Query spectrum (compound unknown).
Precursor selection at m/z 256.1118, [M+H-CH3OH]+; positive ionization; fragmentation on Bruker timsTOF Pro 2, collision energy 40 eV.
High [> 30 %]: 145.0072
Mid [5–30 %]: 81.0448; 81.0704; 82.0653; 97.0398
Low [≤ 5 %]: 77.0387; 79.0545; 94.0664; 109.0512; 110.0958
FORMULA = C12H21N3O3S
SMILES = CN(C1CCC(OC)CC1)S(=O)(=O)c1cnn(C)c1
